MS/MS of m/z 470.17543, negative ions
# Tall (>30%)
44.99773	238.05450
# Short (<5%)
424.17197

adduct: [M+HCOO]-
formula: C23H27N3O3S
fragments: 424.17197 C23H26N3O3S-; 238.05450 C11H12NO3S-
neutral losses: CH2O2 (formic acid from the adduct) to 424.17197
groups: amide; nitrile; sulfonamide; benzene ring
name: 1-acetyl-N-[(4-cyanophenyl)methyl]-N-(2-methylpropyl)-1,2,3,4-tetrahydroquinoline-7-sulfonamide
smiles: CC(=O)N1CCCc2ccc(S(=O)(=O)N(Cc3ccc(C#N)cc3)CC(C)C)cc21
instrument: Orbitrap ID-X
collision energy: 15% (normalized)
